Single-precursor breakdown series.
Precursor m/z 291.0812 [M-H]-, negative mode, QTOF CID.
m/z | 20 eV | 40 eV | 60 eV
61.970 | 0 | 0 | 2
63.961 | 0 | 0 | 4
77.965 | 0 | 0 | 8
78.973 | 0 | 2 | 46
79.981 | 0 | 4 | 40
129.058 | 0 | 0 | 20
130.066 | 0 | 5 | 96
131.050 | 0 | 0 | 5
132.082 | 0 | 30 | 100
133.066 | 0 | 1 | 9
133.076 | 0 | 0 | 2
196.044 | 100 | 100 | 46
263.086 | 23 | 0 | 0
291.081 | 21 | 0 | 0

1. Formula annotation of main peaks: 263.086 C13H15N2O2S-, 196.044 C9H10NO2S-, 79.981 H2NO2S-, 78.973 HNO2S-
2. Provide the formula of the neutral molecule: C14H16N2O3S
3. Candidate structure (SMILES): O=S(=O)(NCCc1cnoc1)c1ccc2c(c1)CCC2
